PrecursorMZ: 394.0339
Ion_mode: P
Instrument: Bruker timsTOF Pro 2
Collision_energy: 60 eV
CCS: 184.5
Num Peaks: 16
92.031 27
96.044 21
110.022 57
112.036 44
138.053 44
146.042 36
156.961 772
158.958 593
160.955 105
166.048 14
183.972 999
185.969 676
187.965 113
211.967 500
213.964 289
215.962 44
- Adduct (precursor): [M+H]+
- Determine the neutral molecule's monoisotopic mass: 393.0259
- Calculated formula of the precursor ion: C15H13Cl2F3N3O2+
- Molecular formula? C15H12Cl2F3N3O2
- What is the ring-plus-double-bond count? 9
- SMILES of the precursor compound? O=C(NC1CCN(CC(F)(F)F)C1=O)c1[nH]c2ccc(Cl)cc2c1Cl
